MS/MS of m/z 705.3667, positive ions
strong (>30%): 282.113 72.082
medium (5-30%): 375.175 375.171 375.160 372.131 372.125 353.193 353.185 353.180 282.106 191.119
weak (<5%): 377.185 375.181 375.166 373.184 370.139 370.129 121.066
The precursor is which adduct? [2M+H]+. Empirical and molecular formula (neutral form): C21H24N2O3. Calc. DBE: 11. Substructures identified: amide; methoxy; benzene ring; pyrrolidine. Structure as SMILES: c1cc(CCC(=O)Nc2ccccc2C(=O)N2CCCC2)ccc1OC. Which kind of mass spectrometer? Bruker timsTOF Pro 2. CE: 40 eV.
